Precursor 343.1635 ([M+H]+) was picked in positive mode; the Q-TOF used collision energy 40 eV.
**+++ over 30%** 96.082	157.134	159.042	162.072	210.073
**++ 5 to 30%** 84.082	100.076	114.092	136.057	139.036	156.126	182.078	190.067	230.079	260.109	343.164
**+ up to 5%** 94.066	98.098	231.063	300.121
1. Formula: C17H21F3N2O2
2. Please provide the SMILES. CN1CCC2OCCN(C(=O)Cc3ccccc3C(F)(F)F)C2C1
